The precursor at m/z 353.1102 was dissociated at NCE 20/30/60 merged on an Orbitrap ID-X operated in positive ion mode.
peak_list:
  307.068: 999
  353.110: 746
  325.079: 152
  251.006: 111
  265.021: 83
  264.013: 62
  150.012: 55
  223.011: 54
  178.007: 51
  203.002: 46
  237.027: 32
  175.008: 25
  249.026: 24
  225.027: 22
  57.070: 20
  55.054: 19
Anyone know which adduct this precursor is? [M+H]+. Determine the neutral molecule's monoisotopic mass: 352.1028. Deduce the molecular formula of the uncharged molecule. C15H20N4O2S2. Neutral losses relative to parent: C2H4 (ethylene) to 325.079; C2H6O (ethanol) to 307.068. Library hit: ethyl 5-butyl-7-(methylsulfanyl)-4,5-dihydro-3H-1-thia-3,5,6,8-tetraazaacenaphthylene-2-carboxylate. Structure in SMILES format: CCCCN1CNc2c(C(=O)OCC)sc3nc(SC)nc1c23.
